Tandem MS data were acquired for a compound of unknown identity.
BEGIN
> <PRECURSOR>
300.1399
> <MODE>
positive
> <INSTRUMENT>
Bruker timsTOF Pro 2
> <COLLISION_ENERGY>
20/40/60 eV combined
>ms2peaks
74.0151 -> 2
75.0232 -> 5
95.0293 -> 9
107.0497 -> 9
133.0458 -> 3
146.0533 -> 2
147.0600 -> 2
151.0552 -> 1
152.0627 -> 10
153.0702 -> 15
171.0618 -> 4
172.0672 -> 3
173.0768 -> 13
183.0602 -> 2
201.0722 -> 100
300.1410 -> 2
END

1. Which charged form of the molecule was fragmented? [M+H-H2O]+
2. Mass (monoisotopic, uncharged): 317.1427
3. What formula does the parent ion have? C18H19FNO2+
4. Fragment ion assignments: 201.0722 C13H10FO+, 173.0768 C12H10F+, 153.0702 C12H9+, 107.0497 C7H7O+, 95.0293 C6H4F+
5. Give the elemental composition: C18H20FNO3
6. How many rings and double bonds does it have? 9
7. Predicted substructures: amide; alcohol; benzene ring; aryl fluoride
8. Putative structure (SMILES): CC(O)CCC(=O)NCc1ccc(Oc2ccc(F)cc2)cc1
